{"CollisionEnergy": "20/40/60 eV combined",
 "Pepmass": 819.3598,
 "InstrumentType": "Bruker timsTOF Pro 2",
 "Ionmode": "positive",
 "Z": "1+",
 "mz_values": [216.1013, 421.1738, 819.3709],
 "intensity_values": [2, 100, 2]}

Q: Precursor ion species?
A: [2M+Na]+
Q: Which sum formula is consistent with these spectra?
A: C22H26N2O5
Q: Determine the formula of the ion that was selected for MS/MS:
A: C44H52N4NaO10+
Q: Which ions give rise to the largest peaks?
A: 421.1738 C22H26N2NaO5+
Q: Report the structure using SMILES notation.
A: COc1cc2c(cc1OC)CN(C(=O)NCCc1ccc3c(c1)OCCO3)CC2
Q: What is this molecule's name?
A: N-[2-(2,3-dihydro-1,4-benzodioxin-6-yl)ethyl]-6,7-dimethoxy-1,2,3,4-tetrahydroisoquinoline-2-carboxamide
